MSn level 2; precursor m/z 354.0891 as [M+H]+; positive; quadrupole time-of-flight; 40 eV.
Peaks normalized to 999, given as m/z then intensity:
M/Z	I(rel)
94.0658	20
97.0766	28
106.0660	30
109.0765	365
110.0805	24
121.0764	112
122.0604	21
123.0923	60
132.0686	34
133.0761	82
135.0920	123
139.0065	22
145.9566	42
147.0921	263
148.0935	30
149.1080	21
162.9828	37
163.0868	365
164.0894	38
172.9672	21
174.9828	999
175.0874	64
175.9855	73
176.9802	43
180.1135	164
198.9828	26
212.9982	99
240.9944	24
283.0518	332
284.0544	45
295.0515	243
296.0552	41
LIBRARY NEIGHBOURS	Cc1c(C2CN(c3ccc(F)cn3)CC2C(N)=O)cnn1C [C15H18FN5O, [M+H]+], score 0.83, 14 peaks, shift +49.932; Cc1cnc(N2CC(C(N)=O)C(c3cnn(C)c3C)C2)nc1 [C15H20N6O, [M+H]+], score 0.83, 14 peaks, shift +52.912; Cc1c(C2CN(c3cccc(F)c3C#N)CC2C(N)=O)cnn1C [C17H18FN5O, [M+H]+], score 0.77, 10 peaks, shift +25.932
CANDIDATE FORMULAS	C10H14ClF2N7O3 (+1.0 ppm), C15H17Cl2N5O (+2.3 ppm), C9H17FN7O3PS (-4.8 ppm), C16H11F4N3O2 (+8.7 ppm), C14H8FN9O2 (+9.4 ppm); 109 CHNOPSFCl formulas within 10 ppm
FORMULA	C15H17Cl2N5O
PRECURSOR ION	C15H18Cl2N5O+
FRAGMENTS	174.9828 C6H5Cl2N2+; 163.0868 C9H11N2O+; 109.0765 C6H9N2+
SMILES	Cc1c(C2CN(c3ncc(Cl)cc3Cl)CC2C(N)=O)cnn1C
